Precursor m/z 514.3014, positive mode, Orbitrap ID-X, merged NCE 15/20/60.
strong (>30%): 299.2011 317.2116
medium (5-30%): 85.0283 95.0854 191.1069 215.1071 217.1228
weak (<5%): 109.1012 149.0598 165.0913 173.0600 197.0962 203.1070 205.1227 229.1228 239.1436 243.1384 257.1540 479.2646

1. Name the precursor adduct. [M+NH4]+
2. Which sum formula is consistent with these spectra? C26H40O9
3. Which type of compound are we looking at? Terpene glycosides
4. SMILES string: CC(C)c1cc2c(c(O)c1OC1OC(CO)C(O)C(O)C1O)CC1(O)CCC(O)C(C)(C)C1CC2
